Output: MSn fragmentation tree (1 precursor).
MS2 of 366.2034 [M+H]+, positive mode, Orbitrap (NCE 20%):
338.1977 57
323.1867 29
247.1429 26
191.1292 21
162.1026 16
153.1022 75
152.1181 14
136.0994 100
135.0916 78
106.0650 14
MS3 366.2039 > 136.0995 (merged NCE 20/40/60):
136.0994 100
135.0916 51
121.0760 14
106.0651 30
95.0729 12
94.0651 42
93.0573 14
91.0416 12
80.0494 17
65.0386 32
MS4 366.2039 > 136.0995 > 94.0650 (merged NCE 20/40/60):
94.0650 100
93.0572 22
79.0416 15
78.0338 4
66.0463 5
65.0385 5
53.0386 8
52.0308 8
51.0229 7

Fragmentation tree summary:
C19H24N7O+ -(C11H12N5O)-> C8H12N2+ -(C2H4N)-> C6H8N+
Q: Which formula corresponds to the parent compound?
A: C19H23N7O
Q: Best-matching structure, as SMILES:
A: Cc1nnnn1C(Cc1ccccc1)C(=O)NCc1cccc(N(C)C)n1
